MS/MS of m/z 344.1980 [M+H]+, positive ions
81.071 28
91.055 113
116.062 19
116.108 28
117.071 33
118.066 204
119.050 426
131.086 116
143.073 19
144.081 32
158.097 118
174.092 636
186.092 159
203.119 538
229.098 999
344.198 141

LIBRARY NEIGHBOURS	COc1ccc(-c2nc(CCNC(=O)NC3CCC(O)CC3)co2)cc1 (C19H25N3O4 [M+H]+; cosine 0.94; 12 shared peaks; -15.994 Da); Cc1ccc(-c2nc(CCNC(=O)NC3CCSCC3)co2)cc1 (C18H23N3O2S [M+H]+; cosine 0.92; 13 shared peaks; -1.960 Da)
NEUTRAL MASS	343.1896
FORMULA	C19H25N3O3
PRECURSOR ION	C19H26N3O3+
FRAGMENTS	229.098 C13H13N2O2+, 203.119 C12H15N2O+, 186.092 C12H12NO+, 174.092 C11H12NO+, 158.097 C11H12N+, 144.081 C10H10N+, 118.066 C8H8N+, 91.055 C7H7+
SMILES	Cc1ccc(-c2nc(CCNC(=O)NC3CCC(O)CC3)co2)cc1
NAME	1-(4-hydroxycyclohexyl)-3-{2-[2-(4-methylphenyl)-1,3-oxazol-4-yl]ethyl}urea
INSTRUMENT	Bruker timsTOF Pro 2
COLLISION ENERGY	20/40/60 eV combined
CCS	188.2
